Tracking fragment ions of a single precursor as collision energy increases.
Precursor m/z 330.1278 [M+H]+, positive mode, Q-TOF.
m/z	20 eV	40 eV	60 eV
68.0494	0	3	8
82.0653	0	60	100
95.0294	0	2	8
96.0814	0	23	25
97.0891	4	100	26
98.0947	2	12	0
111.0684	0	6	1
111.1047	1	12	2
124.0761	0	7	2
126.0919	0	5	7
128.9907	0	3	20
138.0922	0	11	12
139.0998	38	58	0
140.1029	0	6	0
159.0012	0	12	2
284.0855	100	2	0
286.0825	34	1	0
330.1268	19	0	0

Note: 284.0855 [C14H16ClFNO2+] is the top peak at low CE, replaced by 82.0653 [C5H8N+] once the energy is high.
Fragments	284.0855 C14H16ClFNO2+, 159.0012 C7H5ClFO+, 139.0998 C8H13NO+, 128.9907 C6H3ClF+, 111.1047 C7H13N+, 97.0891 C6H11N+, 96.0814 C6H10N+, 82.0653 C5H8N+
Formula	C16H21ClFNO3
Smiles	CCOCC1CCCCN1C(=O)COc1ccc(F)c(Cl)c1
